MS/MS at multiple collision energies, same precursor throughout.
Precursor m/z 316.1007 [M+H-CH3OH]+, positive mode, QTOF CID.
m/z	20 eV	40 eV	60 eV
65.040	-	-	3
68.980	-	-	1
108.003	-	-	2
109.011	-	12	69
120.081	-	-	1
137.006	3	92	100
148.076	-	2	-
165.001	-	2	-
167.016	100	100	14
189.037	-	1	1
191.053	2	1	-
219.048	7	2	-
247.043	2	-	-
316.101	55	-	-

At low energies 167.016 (C8H7O2S+) dominates the spectrum; 137.006 (C7H5OS+) does so at high energies.
Formula: C18H21NO4S
Smiles: COCc1ccc(C2CCCN2C(=O)c2cc3c(s2)CCOC3)o1
